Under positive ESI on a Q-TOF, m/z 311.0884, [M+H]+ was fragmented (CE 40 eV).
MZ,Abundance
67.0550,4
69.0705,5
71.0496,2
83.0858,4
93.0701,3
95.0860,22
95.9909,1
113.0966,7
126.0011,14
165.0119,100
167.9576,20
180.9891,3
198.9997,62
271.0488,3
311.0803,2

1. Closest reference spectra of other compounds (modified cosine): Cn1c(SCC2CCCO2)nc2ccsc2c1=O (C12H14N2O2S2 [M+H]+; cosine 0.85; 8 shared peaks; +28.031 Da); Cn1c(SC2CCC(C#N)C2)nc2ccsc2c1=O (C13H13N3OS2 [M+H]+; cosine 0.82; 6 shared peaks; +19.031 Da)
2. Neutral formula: C14H18N2O2S2
3. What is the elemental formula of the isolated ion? C14H19N2O2S2+
4. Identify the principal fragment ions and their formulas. 198.9997 C7H7N2OS2+; 167.9576 C6H2NOS2+; 165.0119 C7H5N2OS+; 113.0966 C7H13O+; 95.0860 C7H11+
5. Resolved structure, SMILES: CC(Sc1nc2ccsc2c(=O)n1C)C1CCOCC1
